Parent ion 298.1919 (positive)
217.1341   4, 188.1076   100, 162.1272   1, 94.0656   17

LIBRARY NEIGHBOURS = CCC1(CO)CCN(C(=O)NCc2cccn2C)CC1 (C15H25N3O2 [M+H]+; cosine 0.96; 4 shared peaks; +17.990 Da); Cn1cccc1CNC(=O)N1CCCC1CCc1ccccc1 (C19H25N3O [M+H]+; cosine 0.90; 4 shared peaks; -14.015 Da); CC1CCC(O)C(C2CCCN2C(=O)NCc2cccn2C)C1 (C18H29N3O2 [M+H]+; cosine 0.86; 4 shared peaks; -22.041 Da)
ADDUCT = [M+H]+
CANDIDATE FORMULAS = C10H25ClFN7 (+0.8 ppm), C18H23N3O (+1.7 ppm), C17H28ClNO (-4.4 ppm), C13H29FNO3P (-7.7 ppm), C15H27N3OS (-9.6 ppm); 16 CHNOPSFCl formulas within 10 ppm
FORMULA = C18H23N3O
FRAGMENTS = 217.1341 C13H17N2O+; 188.1076 C12H14NO+; 94.0656 C6H8N+
GROUPS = urea, benzene ring, pyrrolidine
SMILES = Cn1ccc(CNC(=O)N2CCCC2Cc2ccccc2)c1
INSTRUMENT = Bruker timsTOF Pro 2
COLLISION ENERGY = 20 eV
CCS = 168.7
